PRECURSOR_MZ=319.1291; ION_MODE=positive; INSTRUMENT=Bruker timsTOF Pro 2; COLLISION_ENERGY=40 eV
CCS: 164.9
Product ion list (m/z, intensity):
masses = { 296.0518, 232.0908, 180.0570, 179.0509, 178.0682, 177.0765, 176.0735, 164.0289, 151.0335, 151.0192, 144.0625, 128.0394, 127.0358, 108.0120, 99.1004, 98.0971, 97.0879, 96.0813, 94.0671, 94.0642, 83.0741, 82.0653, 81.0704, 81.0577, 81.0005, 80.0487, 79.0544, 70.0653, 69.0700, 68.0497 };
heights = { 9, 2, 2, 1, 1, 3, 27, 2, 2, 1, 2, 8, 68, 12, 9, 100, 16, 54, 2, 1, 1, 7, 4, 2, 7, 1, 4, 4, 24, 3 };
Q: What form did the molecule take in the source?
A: [M+H]+
Q: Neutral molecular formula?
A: C14H20F2N2O2S
Q: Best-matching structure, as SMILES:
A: CC1CN(S(C)(=O)=O)CCC1NCc1cc(F)ccc1F
